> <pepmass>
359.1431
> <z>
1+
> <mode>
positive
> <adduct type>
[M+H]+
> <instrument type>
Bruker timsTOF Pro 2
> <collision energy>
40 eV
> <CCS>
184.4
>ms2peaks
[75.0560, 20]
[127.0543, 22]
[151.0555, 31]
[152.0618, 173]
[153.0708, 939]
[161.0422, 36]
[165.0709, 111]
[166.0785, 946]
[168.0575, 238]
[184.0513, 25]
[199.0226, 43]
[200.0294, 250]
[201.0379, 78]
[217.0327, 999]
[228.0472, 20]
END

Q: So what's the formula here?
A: C19H22N2O3S
Q: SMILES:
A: NC(=O)CN(C1CCCC1)S(=O)(=O)c1ccccc1-c1ccccc1
